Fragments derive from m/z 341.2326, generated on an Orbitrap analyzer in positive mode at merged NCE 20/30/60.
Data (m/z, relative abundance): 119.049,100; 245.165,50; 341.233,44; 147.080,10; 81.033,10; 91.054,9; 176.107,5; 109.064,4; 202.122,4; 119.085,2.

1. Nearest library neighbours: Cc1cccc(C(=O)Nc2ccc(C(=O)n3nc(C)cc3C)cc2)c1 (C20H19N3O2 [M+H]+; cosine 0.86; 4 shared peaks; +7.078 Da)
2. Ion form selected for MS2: [M+H]+
3. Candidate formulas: C15H28F4N4 (+0.9 ppm), C19H32O5 (+1.0 ppm), C17H34F2O2S (+1.7 ppm), C20H28N4O (-2.9 ppm); 12 CHNOPSFCl formulas within 5 ppm
4. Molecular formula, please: C20H28N4O
5. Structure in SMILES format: Cc1cc(C)n(CCN2CCCN(C(=O)c3ccccc3C)CC2)n1
